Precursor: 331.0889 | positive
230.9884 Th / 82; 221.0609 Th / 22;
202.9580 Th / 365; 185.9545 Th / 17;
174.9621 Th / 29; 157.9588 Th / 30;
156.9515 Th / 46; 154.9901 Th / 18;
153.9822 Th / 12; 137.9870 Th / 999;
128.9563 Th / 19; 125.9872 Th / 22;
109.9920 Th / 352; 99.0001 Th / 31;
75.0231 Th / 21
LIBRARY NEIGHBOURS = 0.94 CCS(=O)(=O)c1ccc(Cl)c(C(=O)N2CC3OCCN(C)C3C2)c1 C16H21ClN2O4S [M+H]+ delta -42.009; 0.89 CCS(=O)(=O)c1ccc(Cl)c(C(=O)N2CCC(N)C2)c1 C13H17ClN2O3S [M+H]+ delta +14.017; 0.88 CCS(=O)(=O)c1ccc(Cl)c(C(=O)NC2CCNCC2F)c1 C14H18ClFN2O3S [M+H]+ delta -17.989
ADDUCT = [M+H]+
FORMULA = C14H19ClN2O3S
SMILES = CCS(=O)(=O)c1ccc(Cl)c(C(=O)N2CCCC(N)C2)c1
INSTRUMENT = Bruker timsTOF Pro 2
COLLISION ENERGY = 60 eV
CCS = 181.6
